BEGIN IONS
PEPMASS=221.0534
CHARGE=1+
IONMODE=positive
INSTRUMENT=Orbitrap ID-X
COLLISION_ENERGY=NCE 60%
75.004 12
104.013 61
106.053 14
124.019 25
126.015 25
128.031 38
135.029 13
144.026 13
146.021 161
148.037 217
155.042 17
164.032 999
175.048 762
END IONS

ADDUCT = [M+H]+
FORMULA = C8H7F3N2O2
SMILES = O=C(O)CNc1ccc(C(F)(F)F)cn1
